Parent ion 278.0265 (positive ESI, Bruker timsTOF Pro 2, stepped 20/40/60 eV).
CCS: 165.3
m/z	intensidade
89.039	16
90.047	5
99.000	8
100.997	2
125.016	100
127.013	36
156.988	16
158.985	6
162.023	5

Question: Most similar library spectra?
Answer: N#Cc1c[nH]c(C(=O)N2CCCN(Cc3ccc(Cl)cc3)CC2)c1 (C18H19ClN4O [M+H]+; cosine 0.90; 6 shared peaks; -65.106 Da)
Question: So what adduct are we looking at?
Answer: [M+H]+
Question: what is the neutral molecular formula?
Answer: C11H8ClN5S
Question: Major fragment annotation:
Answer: 156.988 C7H6ClS+; 125.016 C7H6Cl+; 90.047 C7H6+; 89.039 C7H5+
Question: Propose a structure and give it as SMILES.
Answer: Clc1ccc(CSc2ccc3nnnn3n2)cc1
